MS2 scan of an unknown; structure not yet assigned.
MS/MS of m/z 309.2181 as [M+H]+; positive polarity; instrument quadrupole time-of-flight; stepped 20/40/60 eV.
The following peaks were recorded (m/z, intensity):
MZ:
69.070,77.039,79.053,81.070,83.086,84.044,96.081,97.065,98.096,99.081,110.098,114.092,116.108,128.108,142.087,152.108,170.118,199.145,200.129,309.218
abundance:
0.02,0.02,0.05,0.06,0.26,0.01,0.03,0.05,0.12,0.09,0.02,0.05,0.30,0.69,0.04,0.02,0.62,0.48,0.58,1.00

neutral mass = 308.2100
precursor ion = C17H29N2O3+
fragments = 199.145 C10H19N2O2+, 170.118 C9H16NO2+, 128.108 C7H14NO+, 116.108 C6H14NO+, 99.081 C6H11O+, 98.096 C6H12N+, 83.086 C6H11+, 81.070 C6H9+
formula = C17H28N2O3
rdbe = 5
groups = amide, alcohol, pyrrolidine
smiles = O=C(C1CN(C(=O)C2CCCCC2)C1)N1CCC(CCO)C1
